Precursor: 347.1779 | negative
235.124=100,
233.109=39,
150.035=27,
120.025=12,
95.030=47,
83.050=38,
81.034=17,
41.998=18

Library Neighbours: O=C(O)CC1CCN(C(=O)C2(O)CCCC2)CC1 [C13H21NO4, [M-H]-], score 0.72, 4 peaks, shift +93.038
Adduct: [M-H]-
Formula: C19H25FN2O3
Diagnostic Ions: 41.998 = cyanate
Name: N-[(4-fluorophenyl)methyl]-1-(1-hydroxycyclopentanecarbonyl)piperidine-4-carboxamide
Smiles: O=C(NCc1ccc(F)cc1)C1CCN(C(=O)C2(O)CCCC2)CC1
Instrument: Orbitrap ID-X
Collision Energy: 60% (normalized)
